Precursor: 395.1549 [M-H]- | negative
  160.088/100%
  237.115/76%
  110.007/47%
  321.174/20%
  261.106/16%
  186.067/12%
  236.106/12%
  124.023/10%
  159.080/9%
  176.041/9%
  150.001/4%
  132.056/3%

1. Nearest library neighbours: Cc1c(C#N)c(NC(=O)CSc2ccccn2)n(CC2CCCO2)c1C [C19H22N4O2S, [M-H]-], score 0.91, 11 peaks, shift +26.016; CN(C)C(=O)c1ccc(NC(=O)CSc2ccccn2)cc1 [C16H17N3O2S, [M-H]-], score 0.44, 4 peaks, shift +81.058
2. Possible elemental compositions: C21H24N4O2S (+0.5 ppm), C11H28ClF2N6O3P (+1.2 ppm), C18H25ClF4N2O (+7.6 ppm); 120 CHNOPSFCl formulas within 10 ppm
3. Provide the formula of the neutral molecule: C21H24N4O2S
4. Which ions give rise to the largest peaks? 261.106 C14H17N2OS-, 186.067 C10H8N3O-, 160.088 C9H10N3-, 150.001 C7H4NOS-, 124.023 C6H6NS-, 110.007 C5H4NS-
5. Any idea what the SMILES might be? N#Cc1c2c(n(CC3CCCO3)c1NC(=O)CSc1ccccn1)CCCC2
6. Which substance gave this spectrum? N-{3-cyano-1-[(oxolan-2-yl)methyl]-4,5,6,7-tetrahydro-1H-indol-2-yl}-2-(pyridin-2-ylsulfanyl)acetamide
7. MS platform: Bruker timsTOF Pro 2
8. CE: 40 eV
9. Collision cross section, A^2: 196.4
